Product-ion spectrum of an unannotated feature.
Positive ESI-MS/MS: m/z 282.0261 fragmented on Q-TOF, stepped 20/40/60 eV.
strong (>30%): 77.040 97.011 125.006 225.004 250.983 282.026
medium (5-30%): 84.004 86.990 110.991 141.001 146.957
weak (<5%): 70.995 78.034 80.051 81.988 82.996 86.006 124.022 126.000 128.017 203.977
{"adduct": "[M+H]+", "formula": "C12H11NO3S2", "smiles": "CNC(=O)c1ccc(S(=O)(=O)c2ccccc2)s1", "name": "5-(benzenesulfonyl)-N-methylthiophene-2-carboxamide"}
